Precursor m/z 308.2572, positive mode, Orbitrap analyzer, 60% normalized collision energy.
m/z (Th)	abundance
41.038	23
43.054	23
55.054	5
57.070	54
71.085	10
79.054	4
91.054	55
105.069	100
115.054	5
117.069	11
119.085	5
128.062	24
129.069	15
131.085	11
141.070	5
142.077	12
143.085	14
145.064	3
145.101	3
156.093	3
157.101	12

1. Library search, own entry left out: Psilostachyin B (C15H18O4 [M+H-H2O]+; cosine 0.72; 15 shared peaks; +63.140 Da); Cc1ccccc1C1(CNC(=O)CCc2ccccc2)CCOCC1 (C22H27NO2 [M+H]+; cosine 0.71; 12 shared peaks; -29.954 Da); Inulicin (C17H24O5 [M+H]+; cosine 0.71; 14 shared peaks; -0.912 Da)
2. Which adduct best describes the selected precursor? [M+H]+
3. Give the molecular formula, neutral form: C19H33NO2
4. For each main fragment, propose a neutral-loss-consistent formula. 105.069 C8H9+; 91.054 C7H7+; 57.070 C4H9+; 43.054 C3H7+; 41.038 C3H5+
5. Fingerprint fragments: 91.054 = benzyl/tropylium, 57.070 = butyl cation
6. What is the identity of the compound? Fingolimod
7. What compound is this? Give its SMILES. CCCCCCCCc1ccc(CCC(N)(CO)CO)cc1
